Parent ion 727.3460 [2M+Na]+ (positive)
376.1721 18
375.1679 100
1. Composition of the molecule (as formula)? C21H24N2O3
2. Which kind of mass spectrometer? Bruker timsTOF Pro 2
3. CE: 40 eV
4. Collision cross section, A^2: 269.4
